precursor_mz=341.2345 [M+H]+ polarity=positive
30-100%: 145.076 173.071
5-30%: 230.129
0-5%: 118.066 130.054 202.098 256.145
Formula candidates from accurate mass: C20H28N4O (+2.7 ppm), C16H33FO6 (+3.3 ppm), C15H34FN2O3P (-5.5 ppm), C17H32N4OS (-7.2 ppm); 20 CHNOPSFCl formulas within 10 ppm
Formula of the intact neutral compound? C20H28N4O
Structural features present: amide, tertiary amine, aniline nitrogen, nitrile, benzene ring
What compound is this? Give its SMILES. CN(C)c1cc(C#N)cc(C(=O)N2CCCN(CC3CCC3)CC2)c1
Instrument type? Bruker timsTOF Pro 2
Which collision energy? 40 eV
Collision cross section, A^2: 190.2
